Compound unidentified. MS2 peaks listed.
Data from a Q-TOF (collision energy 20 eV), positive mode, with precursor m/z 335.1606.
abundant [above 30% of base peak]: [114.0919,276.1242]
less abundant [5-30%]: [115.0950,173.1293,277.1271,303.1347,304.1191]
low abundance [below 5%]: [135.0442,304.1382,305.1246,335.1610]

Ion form [M+H]+; neutral M computed as 335.1606 - 1.0073 = 334.1533.
Accurate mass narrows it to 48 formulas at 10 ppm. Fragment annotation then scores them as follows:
C17H22N2O5 +1.4 ppm, 89%
C12H23ClN6O3 +3.9 ppm, 90%
C11H23N6O4P +4.4 ppm, 91%
C12H22F4N2O4 +5.2 ppm, 90%
C10H19FN8O4 +6.0 ppm, 91%
Equal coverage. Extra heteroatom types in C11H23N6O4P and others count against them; C17H22N2O5 stands (+1.4 ppm, RDBE 8).
Proposed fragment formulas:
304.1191 C16H18NO5+, loss of methylamine (CH5N)
303.1347 C16H19N2O4+, loss of methanol (CH4O)
276.1242 C15H18NO4+, loss of C2H5NO
173.1293 C8H17N2O2+, loss of C9H6O3
114.0919 C6H12NO+, loss of C11H11NO4
Bond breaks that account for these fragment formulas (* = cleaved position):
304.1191 *C(=O)C1(COC)CCCN1C(=O)Cc1ccc2c(c1)OCO2
303.1347 *CC1(C(=O)NC)CCCN1C(=O)Cc1ccc2c(c1)OCO2
276.1242 *C1(COC)CCCN1C(=O)Cc1ccc2c(c1)OCO2
173.1293 *N1CCCC1(COC)C(=O)NC
The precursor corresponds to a C17H22N2O5 species with structure CNC(=O)C1(COC)CCCN1C(=O)Cc1ccc2c(c1)OCO2.
